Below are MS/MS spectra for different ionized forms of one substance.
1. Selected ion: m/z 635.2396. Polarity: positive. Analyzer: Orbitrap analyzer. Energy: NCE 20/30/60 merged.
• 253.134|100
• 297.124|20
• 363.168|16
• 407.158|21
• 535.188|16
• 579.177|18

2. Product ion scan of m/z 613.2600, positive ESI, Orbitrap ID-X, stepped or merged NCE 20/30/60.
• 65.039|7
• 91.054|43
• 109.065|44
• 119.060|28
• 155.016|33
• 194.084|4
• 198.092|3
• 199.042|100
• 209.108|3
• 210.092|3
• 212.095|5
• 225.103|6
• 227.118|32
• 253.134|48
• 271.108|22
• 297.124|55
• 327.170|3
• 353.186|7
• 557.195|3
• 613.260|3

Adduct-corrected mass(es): 612.2504 from 635.2396 as [M+Na]+, 612.2527 from 613.2600 as [M+H]+.
formula	C32H40N2O8S
fragments	from the [M+Na]+ precursor, 579.177 C28H32N2NaO8S+; 535.188 C27H32N2NaO6S+; 363.168 C20H24N2NaO3+
smiles	Cc1ccc(S(=O)(=O)OCCOCCOCCOc2ccc(C=Cc3ccc(N(C)C(=O)OC(C)(C)C)cc3)cn2)cc1
